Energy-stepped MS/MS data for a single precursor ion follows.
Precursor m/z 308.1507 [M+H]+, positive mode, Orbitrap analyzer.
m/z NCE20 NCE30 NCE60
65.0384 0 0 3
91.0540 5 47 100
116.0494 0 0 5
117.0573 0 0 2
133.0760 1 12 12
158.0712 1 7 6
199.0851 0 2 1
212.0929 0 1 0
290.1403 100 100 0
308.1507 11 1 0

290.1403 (C17H16N5+) rules the low-energy spectrum, and 91.0540 (C7H7+) rules the high-energy one.
Top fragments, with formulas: 290.1403 C17H16N5+; 91.0540 C7H7+
Anyone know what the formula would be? C17H17N5O
Structure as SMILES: c1(NCc2ccccc2)nc(N)nc(-c2ccccc2CO)n1
Identified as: Ogerin
